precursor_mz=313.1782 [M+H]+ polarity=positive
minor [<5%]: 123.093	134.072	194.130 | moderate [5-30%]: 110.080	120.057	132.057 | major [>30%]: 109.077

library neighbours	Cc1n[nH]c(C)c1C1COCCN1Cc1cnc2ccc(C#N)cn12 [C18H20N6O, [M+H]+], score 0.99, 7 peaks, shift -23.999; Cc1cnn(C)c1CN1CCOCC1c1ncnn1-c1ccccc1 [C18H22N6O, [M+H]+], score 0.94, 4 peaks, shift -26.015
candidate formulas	C16H20N6O (+3.4 ppm), C16H28N2S2 (+4.9 ppm), C20H24O3 (-5.2 ppm), C14H30Cl2N2O (-8.3 ppm), C17H25FO4 (-8.9 ppm); 30 CHNOPSFCl formulas within 10 ppm
formula	C16H20N6O
smiles	Cc1n[nH]c(C)c1C1COCCN1Cc1cnc2cnccn12
instrument	Bruker timsTOF Pro 2
collision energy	40 eV
ccs	169.4
